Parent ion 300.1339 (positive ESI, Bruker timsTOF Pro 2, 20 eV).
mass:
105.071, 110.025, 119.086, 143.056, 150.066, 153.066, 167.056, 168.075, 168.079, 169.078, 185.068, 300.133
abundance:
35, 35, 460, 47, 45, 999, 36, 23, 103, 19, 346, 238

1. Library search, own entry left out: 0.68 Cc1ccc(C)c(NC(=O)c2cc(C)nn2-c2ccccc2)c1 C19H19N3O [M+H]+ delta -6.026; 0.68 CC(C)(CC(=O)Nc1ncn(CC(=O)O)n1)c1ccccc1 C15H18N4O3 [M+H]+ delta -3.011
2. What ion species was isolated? [M+H]+
3. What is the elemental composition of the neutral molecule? C16H17N3O3
4. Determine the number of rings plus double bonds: 10
5. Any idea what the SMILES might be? Cc1ccccc1C1C(=O)NCCN1C(=O)c1ncoc1C
